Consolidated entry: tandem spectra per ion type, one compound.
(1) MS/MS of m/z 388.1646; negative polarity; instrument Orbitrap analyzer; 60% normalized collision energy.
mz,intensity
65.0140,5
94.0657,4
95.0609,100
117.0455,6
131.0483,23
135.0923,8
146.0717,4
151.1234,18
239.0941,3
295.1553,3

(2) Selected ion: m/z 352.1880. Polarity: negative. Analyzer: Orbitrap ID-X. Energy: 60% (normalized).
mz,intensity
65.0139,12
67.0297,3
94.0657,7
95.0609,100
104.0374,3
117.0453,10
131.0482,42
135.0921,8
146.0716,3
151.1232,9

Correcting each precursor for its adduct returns 353.1952 from 388.1646 as [M+Cl]-, 353.1953 from 352.1880 as [M-H]-.
FORMULA: C18H23N7O
FRAGMENTS: from the [M-H]- precursor, 151.1232 C9H15N2-, 146.0716 C8H8N3-, 135.0921 C8H11N2-, 95.0609 C5H7N2-, 94.0657 C6H8N-
SMILES: CCc1c(C(=O)Nc2cccc(-c3nnnn3C)c2)cnn1C(C)(C)C
NAME: 1-tert-butyl-5-ethyl-N-[3-(1-methyl-1H-1,2,3,4-tetrazol-5-yl)phenyl]-1H-pyrazole-4-carboxamide
